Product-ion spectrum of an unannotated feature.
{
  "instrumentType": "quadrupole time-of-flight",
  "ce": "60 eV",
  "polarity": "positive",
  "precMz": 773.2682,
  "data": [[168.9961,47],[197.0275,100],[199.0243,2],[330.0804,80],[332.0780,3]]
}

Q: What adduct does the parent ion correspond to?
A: [2M+H]+
Q: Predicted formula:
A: C20H22N2O4S
Q: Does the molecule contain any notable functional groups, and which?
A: amide; sulfone; benzene ring
Q: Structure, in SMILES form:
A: CCS(=O)(=O)c1ccccc1C(=O)Nc1cc(C(=O)NC2CC2)ccc1C
Q: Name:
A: N-cyclopropyl-3-[2-(ethanesulfonyl)benzamido]-4-methylbenzamide
